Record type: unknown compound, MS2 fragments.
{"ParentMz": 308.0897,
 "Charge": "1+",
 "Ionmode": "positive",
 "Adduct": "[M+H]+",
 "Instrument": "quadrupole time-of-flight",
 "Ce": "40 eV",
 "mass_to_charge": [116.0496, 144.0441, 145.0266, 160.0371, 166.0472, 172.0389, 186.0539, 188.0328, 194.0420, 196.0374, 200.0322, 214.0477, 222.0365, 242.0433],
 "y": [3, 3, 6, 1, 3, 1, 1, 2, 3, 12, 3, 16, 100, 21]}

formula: C16H12F3NO2
smiles: O=C1C2C3C=CC(C3)C2C(=O)N1c1cccc(C(F)(F)F)c1
